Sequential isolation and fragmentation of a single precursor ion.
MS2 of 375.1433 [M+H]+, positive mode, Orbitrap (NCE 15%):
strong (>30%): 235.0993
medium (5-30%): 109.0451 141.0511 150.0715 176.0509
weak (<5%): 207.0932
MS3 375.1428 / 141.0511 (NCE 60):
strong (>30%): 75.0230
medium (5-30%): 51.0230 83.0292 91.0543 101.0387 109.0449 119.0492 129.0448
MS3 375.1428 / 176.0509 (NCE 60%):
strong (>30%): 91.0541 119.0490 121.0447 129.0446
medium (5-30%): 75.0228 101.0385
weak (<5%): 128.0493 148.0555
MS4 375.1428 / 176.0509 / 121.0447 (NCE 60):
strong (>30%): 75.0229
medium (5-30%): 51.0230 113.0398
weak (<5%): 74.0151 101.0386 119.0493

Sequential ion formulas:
C19H18F3N4O+, minus C11H11FN4O gives C8H7F2+
C19H18F3N4O+, minus C9H11F2N3 gives C10H7FNO+, minus C2HNO gives C8H6F+
Identify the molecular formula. C19H17F3N4O. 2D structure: CC(c1ccc(F)c(F)c1)N(C)C(=O)c1cn(Cc2cccc(F)c2)nn1.
